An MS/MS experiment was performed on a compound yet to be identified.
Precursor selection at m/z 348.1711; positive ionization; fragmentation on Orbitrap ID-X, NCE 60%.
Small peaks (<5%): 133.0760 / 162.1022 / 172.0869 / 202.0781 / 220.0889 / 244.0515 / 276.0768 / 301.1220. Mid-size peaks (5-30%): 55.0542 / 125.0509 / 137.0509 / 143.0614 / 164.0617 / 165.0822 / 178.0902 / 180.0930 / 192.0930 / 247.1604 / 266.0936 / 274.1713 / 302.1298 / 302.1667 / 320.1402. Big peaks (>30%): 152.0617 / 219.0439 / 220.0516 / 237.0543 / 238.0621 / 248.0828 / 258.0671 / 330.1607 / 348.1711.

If [M+H]+ is correct, the neutral compound is 348.1711 - 1.0073 = 347.1638 Da.
Taking C18H22FN3O3 from the 26 candidates at 5 ppm (-2.0 ppm error, RDBE 9).
Assigned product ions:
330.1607 C18H21FN3O2+, loss of water (H2O)
320.1402 C16H19FN3O3+, loss of ethylene (C2H4)
302.1298 C16H17FN3O2+, loss of C2H6O
266.0936 C12H13FN3O3+, loss of C6H10
258.0671 C13H9FN3O2+, loss of C5H14O
248.0828 C12H11FN3O2+, loss of C6H12O
238.0621 C10H9FN3O3+, loss of C8H14
220.0516 C10H7FN3O2+, loss of C8H16O
192.0930 C10H11FN3+, loss of C8H12O3
Is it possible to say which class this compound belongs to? Organoheterocyclic compounds > Quinolines and derivatives > Quinoline carboxylic acids
Our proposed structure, CCn1cc(C(=O)O)c(=O)c2c(N)c(F)c(NC3CCCCC3)cc21, matches the formula C18H22FN3O3.
